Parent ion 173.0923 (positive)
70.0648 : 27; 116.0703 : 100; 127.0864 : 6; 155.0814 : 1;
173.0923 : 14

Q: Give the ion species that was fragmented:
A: [M+H]+
Q: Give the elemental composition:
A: C7H12N2O3
Q: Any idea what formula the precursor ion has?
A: C7H13N2O3+
Q: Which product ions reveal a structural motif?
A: 70.0648 = pyrrolinium (proline/pyrrolidine immonium)
Q: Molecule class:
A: Amino acids, peptides, and analogues
Q: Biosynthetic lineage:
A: Amino acids and Peptides / Small peptides
Q: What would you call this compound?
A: Glycyl-L-proline
Q: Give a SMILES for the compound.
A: C(=O)(O)C1CCCN1C(=O)CN
Q: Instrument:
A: Orbitrap ID-X
Q: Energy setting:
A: NCE 20%
